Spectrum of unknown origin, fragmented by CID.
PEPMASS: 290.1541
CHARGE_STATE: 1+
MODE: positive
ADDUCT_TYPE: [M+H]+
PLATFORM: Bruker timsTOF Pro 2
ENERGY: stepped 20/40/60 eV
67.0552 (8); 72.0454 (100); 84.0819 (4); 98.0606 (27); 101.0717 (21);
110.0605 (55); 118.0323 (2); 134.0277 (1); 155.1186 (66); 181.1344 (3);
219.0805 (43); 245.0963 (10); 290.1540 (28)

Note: [M+H]+ assumed; M = 290.1541 - 1.0073 = 289.1468 Da.
Of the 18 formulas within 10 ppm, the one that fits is C12H23N3O3S (+2.8 ppm, RDBE 3).
Interpretation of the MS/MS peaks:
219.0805 C8H15N2O3S+, loss of pyrrolidine (C4H9N)
155.1186 C8H15N2O+, loss of C4H9NO2S
110.0605 C6H8NO+, loss of C6H16N2O2S
98.0606 C5H8NO+, loss of C7H16N2O2S
72.0454 C3H6NO+, loss of C9H18N2O2S
Structure: CN(C)C(=O)N1CCC(S(=O)(=O)N2CCCC2)CC1 (C12H23N3O3S).
